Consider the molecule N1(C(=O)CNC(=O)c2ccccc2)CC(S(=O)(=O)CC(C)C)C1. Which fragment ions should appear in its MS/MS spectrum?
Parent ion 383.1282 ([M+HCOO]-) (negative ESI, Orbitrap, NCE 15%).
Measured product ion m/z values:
44.9977:24 121.0322:24[C4H9O2S-] 160.0396:3[C9H6NO2-] 176.0742:5[C7H14NO2S-] 189.0661:5[C10H9N2O2-] 337.1220:100[C16H21N2O4S-]
